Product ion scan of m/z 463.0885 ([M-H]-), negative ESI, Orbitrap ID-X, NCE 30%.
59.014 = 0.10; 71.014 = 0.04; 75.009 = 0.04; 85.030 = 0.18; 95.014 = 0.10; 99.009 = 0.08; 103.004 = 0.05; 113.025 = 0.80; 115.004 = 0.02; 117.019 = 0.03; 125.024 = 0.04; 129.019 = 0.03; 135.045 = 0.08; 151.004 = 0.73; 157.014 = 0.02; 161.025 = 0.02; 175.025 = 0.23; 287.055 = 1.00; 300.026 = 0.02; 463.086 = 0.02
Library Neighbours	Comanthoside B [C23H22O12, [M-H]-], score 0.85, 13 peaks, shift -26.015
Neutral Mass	464.0955
Formula	C21H20O12
Diagnostic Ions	175.025 = glucuronate minus water; 113.025 = hexuronic-acid or hexose ring fragment; 59.014 = acetate or sugar cross-ring ion
Class	Phenylpropanoids and polyketides > Flavonoids > Flavonoid glycosides
Np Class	Shikimates and Phenylpropanoids / Flavonoids / Flavanones
Name	Eriodictyol 7-O-glucuronide
Smiles	O=C1CC(c2ccc(O)c(O)c2)Oc2cc(OC3OC(C(=O)O)C(O)C(O)C3O)cc(O)c21
Main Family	Asteraceae
